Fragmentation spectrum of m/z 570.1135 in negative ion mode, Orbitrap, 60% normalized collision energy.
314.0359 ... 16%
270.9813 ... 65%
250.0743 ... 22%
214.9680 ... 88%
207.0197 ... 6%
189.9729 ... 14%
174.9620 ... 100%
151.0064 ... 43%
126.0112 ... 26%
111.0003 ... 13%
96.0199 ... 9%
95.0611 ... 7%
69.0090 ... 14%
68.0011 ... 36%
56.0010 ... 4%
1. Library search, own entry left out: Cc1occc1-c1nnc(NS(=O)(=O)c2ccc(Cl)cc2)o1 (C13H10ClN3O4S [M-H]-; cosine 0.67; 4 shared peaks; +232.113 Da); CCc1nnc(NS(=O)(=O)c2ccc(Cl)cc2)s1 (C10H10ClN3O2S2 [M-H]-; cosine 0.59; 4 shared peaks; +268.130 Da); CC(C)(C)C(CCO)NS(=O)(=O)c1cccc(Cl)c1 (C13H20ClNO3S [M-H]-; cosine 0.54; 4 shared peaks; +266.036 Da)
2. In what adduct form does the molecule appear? [M-H]-
3. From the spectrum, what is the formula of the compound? C27H27Cl2N5O3S
4. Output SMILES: CC(C)C(N=C(NS(=O)(=O)c1ccc(Cl)cc1)N1CC(c2ccccc2)C(c2ccc(Cl)cc2)=N1)C(N)=O
